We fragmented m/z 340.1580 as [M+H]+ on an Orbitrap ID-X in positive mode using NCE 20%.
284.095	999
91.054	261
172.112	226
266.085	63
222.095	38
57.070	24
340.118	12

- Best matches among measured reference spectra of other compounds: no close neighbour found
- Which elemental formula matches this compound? C17H25NO4S
- Calculated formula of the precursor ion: C17H26NO4S+
- Annotate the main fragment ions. 284.095 C13H18NO4S+; 266.085 C13H16NO3S+; 222.095 C12H16NOS+; 91.054 C7H7+
- Candidate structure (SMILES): CC(C)COC(=O)N1CCC(S(=O)(=O)Cc2ccccc2)CC1
